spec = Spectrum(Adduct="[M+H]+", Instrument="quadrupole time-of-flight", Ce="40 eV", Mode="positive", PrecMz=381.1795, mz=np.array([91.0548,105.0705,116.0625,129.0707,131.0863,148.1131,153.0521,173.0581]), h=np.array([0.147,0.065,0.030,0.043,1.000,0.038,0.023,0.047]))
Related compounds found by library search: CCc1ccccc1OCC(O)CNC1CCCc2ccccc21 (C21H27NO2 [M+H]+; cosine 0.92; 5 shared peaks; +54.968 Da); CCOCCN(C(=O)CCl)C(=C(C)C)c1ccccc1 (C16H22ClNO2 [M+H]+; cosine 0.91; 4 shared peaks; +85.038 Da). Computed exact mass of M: 380.1712. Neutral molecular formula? C20H23F3N2O2. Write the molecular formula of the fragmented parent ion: C20H24F3N2O2+. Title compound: 3-(2-hydroxy-4-phenylbutyl)-1-{1-[4-(trifluoromethyl)phenyl]ethyl}urea. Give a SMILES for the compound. CC(NC(=O)NCC(O)CCc1ccccc1)c1ccc(C(F)(F)F)cc1.
